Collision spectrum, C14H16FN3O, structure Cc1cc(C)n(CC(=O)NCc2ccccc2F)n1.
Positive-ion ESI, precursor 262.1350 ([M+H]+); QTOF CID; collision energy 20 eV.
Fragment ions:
262.136	1000 = C14H17FN3O+
109.045	659 = C7H6F+
217.114	230
109.077	179 = C6H9N2+
244.125	26 = C14H15FN3+
97.076	22 = C5H9N2+
CCS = 162.2
